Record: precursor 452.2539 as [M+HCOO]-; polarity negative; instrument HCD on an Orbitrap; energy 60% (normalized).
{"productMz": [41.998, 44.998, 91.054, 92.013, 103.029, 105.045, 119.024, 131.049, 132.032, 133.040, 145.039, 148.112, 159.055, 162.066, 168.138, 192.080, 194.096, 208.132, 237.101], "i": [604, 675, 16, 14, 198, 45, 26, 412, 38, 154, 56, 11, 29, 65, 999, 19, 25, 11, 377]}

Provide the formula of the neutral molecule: C25H33N3O2. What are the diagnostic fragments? 41.998 = cyanate. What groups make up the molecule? amide; benzene ring; pyridine. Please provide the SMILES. CC(C)C1CCC(C(=O)NC(Cc2ccccc2)C(=O)NCc2cccnc2)CC1.
